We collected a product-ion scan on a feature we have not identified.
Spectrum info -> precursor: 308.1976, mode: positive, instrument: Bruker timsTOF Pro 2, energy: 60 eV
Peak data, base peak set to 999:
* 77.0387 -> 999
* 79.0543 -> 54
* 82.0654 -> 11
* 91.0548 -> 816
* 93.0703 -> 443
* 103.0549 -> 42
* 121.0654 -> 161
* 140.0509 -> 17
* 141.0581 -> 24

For [M+H]+ the neutral molecule weighs 308.1976 - 1.0073 = 307.1903.
formula_candidates=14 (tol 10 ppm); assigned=C16H25N3O3; error=+2.4 ppm; rdbe=6
Interpretation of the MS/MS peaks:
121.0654 C8H9O+, loss of C8H17N3O2
103.0549 C8H7+, loss of C8H19N3O3
93.0703 C7H9+, loss of C9H17N3O3
91.0548 C7H7+, loss of C9H19N3O3; benzyl/tropylium
79.0543 C6H7+, loss of C10H19N3O3
77.0387 C6H5+, loss of C10H21N3O3; phenyl
Pieces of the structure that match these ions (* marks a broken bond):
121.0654 *Cc1ccc(CO)cc1
103.0549 *Cc1ccc(C*)cc1
79.0543 *c1ccc(*)cc1
77.0387 *c1ccc(*)cc1
In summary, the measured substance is C(N)(=O)CN(C)CC1CN(Cc2ccc(CO)cc2)CCO1, of composition C16H25N3O3.
